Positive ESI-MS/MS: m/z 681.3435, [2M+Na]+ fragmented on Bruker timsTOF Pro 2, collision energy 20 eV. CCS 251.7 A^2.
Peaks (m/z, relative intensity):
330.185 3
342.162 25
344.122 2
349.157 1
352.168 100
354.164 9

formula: C15H27N3O3S
precursor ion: C30H54N6NaO6S2+
